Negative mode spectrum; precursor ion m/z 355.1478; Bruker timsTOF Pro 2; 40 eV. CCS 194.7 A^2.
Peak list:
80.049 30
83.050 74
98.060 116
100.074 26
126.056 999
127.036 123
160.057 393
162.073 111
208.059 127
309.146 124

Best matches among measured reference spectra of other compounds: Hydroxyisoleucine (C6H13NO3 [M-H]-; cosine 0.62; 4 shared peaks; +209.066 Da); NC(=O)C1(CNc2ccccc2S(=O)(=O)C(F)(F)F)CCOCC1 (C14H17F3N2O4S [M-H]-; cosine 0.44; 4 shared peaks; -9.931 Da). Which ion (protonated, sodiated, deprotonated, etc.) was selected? [M+HCOO]-. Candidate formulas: C16H20F2N2O2 (+1.0 ppm), C19H19FN2O (+4.7 ppm), C12H16F2N8 (+9.7 ppm); 28 CHNOPSFCl formulas within 10 ppm. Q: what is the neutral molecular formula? C16H20F2N2O2. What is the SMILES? N(C(=O)NC1CCCC1O)C1CCCc2c(F)cc(F)cc21.
